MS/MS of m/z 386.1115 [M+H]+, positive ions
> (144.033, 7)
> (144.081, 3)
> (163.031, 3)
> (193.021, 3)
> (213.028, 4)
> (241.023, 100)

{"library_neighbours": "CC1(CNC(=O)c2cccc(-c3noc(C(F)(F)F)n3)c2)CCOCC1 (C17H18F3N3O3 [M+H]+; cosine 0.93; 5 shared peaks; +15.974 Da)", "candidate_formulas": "C20H14F3N3O2 (+1.1 ppm), C18H11N9O2 (+1.7 ppm), C20H17F2N3OS (-4.7 ppm), C16H20ClF4NO3 (-6.6 ppm); 143 CHNOPSFCl formulas within 10 ppm", "formula": "C20H14F3N3O2", "fragments": "241.023 C10H4F3N2O2+, 213.028 C9H4F3N2O+", "rdbe": "14", "smiles": "O=C(c1ccc(-c2noc(C(F)(F)F)n2)cc1)N1CC2(CC2)c2ccccc21", "name": "1'-{4-[5-(trifluoromethyl)-1,2,4-oxadiazol-3-yl]benzoyl}-1',2'-dihydrospiro[cyclopropane-1,3'-indole]", "instrument": "Bruker timsTOF Pro 2", "collision_energy": "40 eV", "ccs": "190.8"}
